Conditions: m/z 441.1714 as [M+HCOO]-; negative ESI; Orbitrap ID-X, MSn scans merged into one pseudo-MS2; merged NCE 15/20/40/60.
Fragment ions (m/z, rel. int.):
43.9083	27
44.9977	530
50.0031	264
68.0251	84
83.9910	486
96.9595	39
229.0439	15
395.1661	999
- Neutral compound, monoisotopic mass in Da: 396.1732
- Parent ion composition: C21H25N6O3S-
- Which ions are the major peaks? 395.1661 C20H23N6OS-, 83.9910 C3H2NS-, 68.0251 C2H2N3-, 50.0031 C3N-
- m/z 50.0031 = C3N-
- Neutral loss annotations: CH2O2 (formic acid from the adduct) to 395.1661
- Which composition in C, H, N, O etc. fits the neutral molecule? C20H24N6OS
- Sum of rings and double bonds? 12
- Substructure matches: amide, tertiary amine, benzene ring, piperidine, thiazole
- Output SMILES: s1ccnc1C(NC(=O)CN1CCC(Cn2ccnn2)CC1)c1ccccc1
